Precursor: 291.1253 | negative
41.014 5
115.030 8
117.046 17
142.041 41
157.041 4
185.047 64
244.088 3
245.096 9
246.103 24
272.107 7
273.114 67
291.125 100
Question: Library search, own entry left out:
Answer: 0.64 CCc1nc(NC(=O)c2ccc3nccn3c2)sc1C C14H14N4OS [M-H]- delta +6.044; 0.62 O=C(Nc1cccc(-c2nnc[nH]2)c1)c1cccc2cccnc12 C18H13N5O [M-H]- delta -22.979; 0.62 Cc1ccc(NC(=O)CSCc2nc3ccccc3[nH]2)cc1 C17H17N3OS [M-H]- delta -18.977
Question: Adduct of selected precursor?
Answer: [M-H]-
Question: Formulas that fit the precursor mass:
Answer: C17H16N4O (+0.6 ppm), C17H24S2 (+2.2 ppm), C9H20N6O3S (+2.8 ppm); 10 CHNOPSFCl formulas within 5 ppm
Question: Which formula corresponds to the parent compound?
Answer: C17H16N4O
Question: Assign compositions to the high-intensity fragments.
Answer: 273.114 C17H13N4-, 185.047 C9H5N4O-, 142.041 C8H4N3-
Question: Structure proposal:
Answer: Cc1cc(C)cc(C(=O)Nc2ccccc2-c2ncn[nH]2)c1
Question: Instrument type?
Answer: Orbitrap ID-X, MSn scans merged into one pseudo-MS2
Question: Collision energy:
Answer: merged NCE 20/40/45/60
